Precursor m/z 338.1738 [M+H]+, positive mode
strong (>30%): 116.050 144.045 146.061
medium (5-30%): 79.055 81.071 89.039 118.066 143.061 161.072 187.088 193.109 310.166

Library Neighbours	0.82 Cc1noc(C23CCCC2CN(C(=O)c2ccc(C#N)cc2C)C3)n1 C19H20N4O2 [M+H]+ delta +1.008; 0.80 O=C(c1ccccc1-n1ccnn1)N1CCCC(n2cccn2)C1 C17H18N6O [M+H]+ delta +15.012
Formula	C17H19N7O
Rdbe	12
Smiles	O=C(c1ccccc1-n1ccnn1)N1CCCC(Cn2cncn2)C1
Instrument	Bruker timsTOF Pro 2
Collision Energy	40 eV
Ccs	171.1
